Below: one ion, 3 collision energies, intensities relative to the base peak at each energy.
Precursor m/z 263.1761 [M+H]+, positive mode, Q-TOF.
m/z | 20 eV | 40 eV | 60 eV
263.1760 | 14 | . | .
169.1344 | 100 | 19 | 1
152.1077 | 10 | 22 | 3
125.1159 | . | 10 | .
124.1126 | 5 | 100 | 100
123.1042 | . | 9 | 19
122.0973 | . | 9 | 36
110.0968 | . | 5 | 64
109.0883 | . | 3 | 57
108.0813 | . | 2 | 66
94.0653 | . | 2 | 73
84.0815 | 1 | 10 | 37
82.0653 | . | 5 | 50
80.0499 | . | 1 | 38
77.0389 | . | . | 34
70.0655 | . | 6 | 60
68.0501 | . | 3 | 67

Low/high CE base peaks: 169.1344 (C9H17N2O+) / 124.1126 (C8H14N+).
Question: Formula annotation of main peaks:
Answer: 169.1344 C9H17N2O+; 152.1077 C9H14NO+; 124.1126 C8H14N+; 123.1042 C8H13N+; 122.0973 C8H12N+; 110.0968 C7H12N+; 109.0883 C7H11N+; 108.0813 C7H10N+
Question: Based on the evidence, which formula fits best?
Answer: C15H22N2O2
Question: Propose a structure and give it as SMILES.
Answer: CC(C)(CN1CCC(C(N)=O)C1)Oc1ccccc1
